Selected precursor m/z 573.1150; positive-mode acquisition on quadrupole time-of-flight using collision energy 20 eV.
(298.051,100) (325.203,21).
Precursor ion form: [2M+Na]+
Deduce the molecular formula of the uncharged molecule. C14H13NO3S
What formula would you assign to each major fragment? 298.051 C14H13NNaO3S+
